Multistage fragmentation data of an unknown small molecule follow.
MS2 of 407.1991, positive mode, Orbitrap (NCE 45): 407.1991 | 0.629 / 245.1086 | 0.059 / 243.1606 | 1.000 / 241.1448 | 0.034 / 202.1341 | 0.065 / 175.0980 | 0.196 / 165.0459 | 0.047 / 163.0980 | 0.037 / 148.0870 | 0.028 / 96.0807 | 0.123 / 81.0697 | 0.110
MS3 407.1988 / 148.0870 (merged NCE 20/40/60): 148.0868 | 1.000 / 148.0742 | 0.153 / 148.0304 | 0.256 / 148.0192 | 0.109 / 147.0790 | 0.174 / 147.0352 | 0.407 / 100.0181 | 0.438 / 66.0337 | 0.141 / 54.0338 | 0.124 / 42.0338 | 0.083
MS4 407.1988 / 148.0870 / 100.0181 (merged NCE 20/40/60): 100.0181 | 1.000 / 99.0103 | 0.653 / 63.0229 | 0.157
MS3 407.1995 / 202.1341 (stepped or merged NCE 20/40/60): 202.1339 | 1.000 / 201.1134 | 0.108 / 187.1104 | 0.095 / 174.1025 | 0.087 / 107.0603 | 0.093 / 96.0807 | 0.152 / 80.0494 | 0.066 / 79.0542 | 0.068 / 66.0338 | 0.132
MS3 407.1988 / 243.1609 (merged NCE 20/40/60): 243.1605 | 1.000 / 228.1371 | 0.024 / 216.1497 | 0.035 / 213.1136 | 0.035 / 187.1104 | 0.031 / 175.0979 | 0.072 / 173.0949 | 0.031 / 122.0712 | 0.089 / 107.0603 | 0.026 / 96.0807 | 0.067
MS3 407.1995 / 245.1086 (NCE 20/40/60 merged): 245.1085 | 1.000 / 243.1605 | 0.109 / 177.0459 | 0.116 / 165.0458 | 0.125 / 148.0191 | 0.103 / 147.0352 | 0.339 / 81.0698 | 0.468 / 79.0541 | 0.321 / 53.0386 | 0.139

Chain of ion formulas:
C22H24FN6O+, minus C14H14FN3O gives C8H10N3+, minus CH8N2 gives C7H2N+
C22H24FN6O+, minus C10H8FN3O gives C12H16N3+
C22H24FN6O+, minus C8H5FN2O gives C14H19N4+
C22H24FN6O+, minus C8H10N4 gives C14H14FN2O+
{"adduct": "[M+H]+", "formula": "C22H23FN6O", "smiles": "c12cc(F)ccc1c(=O)n(CC1CCN(c3cc(C)nc4cc(C)nn34)CC1)cn2"}
